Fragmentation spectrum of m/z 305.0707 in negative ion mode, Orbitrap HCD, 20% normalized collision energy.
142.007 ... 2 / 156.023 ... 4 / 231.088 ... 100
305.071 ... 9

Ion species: [M-H]-. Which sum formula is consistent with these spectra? C13H14N4O3S. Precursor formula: C13H13N4O3S-. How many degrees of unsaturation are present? 9. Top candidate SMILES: COc1cccc(NC(=O)CSc2nc(=O)cc(N)[nH]2)c1.
